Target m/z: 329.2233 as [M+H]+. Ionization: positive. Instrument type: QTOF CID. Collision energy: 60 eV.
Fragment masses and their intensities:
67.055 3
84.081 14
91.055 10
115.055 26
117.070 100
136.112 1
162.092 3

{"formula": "C20H28N2O2", "groups": "amide; methoxy; tertiary amine; benzene ring; pyrrolidine", "smiles": "C1c2ccccc2CC1C(=O)NC1CCCC1N1CCC(OC)C1", "name": "N-[(1R,2S)-2-(3-methoxypyrrolidin-1-yl)cyclopentyl]-2,3-dihydro-1H-indene-2-carboxamide"}
